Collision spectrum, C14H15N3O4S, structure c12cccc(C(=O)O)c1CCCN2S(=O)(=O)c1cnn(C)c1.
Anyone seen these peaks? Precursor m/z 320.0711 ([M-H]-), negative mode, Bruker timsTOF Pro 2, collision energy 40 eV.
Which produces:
[145.0080]=100 [81.0461]=72 [142.9919]=50 [131.0740]=39 [79.0301]=22 [130.0669]=7 [175.0638]=6 [117.9961]=5 [128.0496]=4 [156.0821]=4 [183.0921]=3 [185.1103]=3
